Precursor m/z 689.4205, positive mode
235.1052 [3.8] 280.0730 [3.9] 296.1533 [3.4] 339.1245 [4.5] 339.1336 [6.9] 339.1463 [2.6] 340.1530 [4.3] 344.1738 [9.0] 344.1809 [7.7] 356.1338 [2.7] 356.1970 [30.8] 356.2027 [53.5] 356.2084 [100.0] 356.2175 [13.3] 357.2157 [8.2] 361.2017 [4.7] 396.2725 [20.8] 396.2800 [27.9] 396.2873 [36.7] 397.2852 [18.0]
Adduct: [2M+Na]+
Neutral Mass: 333.2165
Formula: C17H27N5O2
Precursor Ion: C34H54N10NaO4+
Instrument: Bruker timsTOF Pro 2
Collision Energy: 40 eV
Ccs: 252.9
